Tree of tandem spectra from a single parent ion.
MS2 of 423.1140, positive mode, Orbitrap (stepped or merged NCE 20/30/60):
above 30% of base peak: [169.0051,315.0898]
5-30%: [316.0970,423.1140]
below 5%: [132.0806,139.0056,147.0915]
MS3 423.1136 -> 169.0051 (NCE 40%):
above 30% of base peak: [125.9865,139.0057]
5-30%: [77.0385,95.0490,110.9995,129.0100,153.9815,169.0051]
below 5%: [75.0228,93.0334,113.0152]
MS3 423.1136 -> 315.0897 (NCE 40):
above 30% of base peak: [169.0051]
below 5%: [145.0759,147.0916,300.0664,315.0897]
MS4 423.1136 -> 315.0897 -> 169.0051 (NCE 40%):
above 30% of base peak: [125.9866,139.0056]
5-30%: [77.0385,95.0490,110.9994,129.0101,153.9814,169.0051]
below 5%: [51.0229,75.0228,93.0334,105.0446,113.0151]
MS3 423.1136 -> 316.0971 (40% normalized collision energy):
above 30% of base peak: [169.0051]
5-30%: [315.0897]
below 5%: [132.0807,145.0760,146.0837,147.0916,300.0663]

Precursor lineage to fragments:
C20H24ClN2O4S+ -(C12H18N2O2S)-> C8H6ClO2+
C20H24ClN2O4S+ -(C3H8O2S)-> C17H16ClN2O2+ -(C9H10N2)-> C8H6ClO2+
Fragmented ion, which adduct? [M+H]+. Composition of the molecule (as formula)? C20H23ClN2O4S. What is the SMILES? C1Cc2cc(NC(=O)c3cc(Cl)ccc3OC)ccc2N(S(=O)(=O)CCC)C1.
